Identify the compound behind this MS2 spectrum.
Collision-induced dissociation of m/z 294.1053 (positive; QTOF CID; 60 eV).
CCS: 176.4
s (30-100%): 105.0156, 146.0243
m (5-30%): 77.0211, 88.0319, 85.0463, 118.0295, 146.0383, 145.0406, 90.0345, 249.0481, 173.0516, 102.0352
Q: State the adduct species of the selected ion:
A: [M+H]+
Q: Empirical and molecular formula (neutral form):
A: C14H13F2N3O2
Q: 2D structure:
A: NC(=O)c1ccc(-c2noc(C3(C(F)F)CCC3)n2)cc1
